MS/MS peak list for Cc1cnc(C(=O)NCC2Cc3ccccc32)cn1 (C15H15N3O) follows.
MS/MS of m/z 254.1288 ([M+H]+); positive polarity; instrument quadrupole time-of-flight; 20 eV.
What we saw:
117.0703   100 = C9H9+; 254.1297   45 = C15H16N3O+; 239.1060   29 = C14H13N3O+; 121.0399   23 = C6H5N2O+; 150.0667   21 = C7H8N3O+; 91.0545   10 = C7H7+; 93.0452   10 = C5H5N2+; 138.0664   6 = C6H8N3O+; 115.0549   4 = C9H7+; 211.1214   4; 236.1186   3 = C15H14N3+; 197.1069   3; 209.1091   3; 226.1342   2 = C14H16N3+; 196.0998   2
